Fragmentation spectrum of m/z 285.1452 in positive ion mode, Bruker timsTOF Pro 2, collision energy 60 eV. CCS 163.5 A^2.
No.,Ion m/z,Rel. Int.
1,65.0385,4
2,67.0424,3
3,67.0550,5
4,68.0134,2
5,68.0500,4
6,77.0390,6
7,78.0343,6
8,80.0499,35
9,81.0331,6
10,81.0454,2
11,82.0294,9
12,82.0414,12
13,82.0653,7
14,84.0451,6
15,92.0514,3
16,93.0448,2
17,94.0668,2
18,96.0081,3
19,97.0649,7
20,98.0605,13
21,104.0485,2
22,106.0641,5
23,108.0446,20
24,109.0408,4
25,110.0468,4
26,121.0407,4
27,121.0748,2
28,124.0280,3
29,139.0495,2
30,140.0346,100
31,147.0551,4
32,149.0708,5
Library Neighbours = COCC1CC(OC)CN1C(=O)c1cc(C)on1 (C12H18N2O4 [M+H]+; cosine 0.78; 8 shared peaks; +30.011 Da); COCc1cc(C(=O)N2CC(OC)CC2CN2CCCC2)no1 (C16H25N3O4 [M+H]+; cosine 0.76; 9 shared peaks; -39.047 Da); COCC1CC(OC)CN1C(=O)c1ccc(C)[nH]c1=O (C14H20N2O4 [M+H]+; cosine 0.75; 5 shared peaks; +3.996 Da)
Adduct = [M+H]+
Formula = C13H20N2O5
Precursor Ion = C13H21N2O5+
Groups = amide, methoxy, pyrrolidine
Smiles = COCc1cc(C(=O)N2CC(OC)CC2COC)no1
Name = 3-[(2S,4S)-4-methoxy-2-(methoxymethyl)pyrrolidine-1-carbonyl]-5-(methoxymethyl)-1,2-oxazole
